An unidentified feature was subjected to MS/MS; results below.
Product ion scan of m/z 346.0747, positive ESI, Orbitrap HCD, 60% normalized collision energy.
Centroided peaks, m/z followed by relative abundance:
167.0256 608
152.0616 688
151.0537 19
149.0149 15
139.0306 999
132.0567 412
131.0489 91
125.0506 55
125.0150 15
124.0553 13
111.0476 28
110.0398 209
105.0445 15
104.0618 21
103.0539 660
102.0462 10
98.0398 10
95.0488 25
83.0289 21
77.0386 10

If [M+H]+ is correct, the neutral compound is 346.0747 - 1.0073 = 345.0674 Da.
46 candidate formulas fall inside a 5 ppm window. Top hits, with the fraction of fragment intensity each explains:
C15H9F2N5O3 +0.2 ppm, 100%
C16H13FN3O3P -1.3 ppm, 100%
C17H13ClFN3O2 -1.8 ppm, 100%
C11H13F5N3O2P +2.5 ppm, 100%
C12H10F3N5O4 -3.1 ppm, 100%
Equal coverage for C17H13ClFN3O2 and C15H9F2N5O3 in the MS/MS; the formula we report is C17H13ClFN3O2 (-1.8 ppm, RDBE 12).
Proposed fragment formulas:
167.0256 C9H8ClO+, loss of C8H6FN3O
152.0616 C7H7FN3+, loss of C10H7ClO2
139.0306 C8H8Cl+, loss of C9H6FN3O2
131.0489 C9H7O+, loss of C8H7ClFN3O
103.0539 C8H7+, loss of C9H7ClFN3O2
The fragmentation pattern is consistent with O=C(Nc1n[nH]c2ccc(F)cc12)C1CCOc2ccc(Cl)cc21, formula C17H13ClFN3O2.
